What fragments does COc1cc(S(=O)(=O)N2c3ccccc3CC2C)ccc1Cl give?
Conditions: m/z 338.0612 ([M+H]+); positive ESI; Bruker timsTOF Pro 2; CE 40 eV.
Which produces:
91.055, 52 [C7H7+] | 118.065, 999 [C8H8N+] | 132.081, 29 [C9H10N+] | 132.091, 31
133.088, 488 [C9H11N+]
